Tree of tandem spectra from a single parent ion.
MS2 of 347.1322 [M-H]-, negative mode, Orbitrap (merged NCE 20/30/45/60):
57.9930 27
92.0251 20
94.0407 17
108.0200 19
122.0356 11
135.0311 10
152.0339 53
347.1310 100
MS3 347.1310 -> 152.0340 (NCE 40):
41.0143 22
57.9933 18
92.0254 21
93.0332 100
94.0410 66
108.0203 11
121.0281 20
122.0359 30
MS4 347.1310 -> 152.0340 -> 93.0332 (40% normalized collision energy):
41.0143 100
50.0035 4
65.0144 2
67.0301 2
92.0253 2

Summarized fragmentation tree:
C17H17F2N4O2- -(C12H13F2)-> C5H4N4O2- -(CHNO2)-> C4H3N3-
{"formula": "C17H18F2N4O2", "class": "Organoheterocyclic compounds > Diazines > Pyrimidines and pyrimidine derivatives", "smiles": "O=C(NO)c1cnc(NC2(c3ccccc3)CCC(F)(F)CC2)nc1"}
